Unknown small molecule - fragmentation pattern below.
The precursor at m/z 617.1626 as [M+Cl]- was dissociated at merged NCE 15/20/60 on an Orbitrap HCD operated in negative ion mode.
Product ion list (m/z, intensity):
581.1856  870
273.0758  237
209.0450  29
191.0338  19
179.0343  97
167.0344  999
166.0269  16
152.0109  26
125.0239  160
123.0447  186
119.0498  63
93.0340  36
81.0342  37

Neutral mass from [M+Cl]-: 617.1626 - 34.9694 = 582.1932 Da.
At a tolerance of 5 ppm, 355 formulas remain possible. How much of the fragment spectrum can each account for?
C24H34N6O7S2 +0.3 ppm, 69%
C28H35FO10S -0.5 ppm, 99%
C24H26N10O8 -0.5 ppm, 100%
C24H31F5N4O5S -0.6 ppm, 100%
C27H34O14 -2.8 ppm, 99%
Candidate C27H34O14 preferred (-2.8 ppm, RDBE 11); candidates such as C24H26N10O8 achieve the same coverage only with more heteroatom kinds.
Annotated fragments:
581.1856 C27H33O14-, loss of hydrogen chloride (ClH)
273.0758 C15H13O5-, loss of C12H21ClO9
167.0344 C8H7O4-, loss of C19H27ClO10
125.0239 C6H5O3-, loss of C21H29ClO11
123.0447 C7H7O2-, loss of C20H27ClO12
Product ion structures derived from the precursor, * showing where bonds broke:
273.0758 *Oc1cc(O)c(C(=O)CCc2ccc(O)cc2)c(O)c1
167.0344 *CC(=O)c1c(O)cc(O*)cc1O
125.0239 *Oc1cc(O)c(*)c(O)c1
Chemical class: Flavonoids / Flavonoid glycosides
Here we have naringin dihydrochalcone, C27H34O14, whose SMILES is CC1OC(OC2C(Oc3cc(O)c(C(=O)CCc4ccc(O)cc4)c(O)c3)OC(CO)C(O)C2O)C(O)C(O)C1O.
Without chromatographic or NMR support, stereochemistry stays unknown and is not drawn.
